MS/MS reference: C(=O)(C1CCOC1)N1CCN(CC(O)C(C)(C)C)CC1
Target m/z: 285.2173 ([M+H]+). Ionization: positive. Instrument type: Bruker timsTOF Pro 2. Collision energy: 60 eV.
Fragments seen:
69.0343:19[C4H5O+] 70.0659:66[C4H8N+] 82.0653:18[C5H8N+] 83.0613:20[C4H7N2+] 84.0688:43[C4H8N2+] 84.0810:27[C5H10N+] 98.0847:21[C5H10N2+] 99.0923:100[C5H11N2+] 113.1078:23[C6H13N2+] 127.0870:16[C6H11N2O+] 138.0920:34[C8H12NO+] 168.1024:16[C9H14NO2+]
CCS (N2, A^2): 177.4
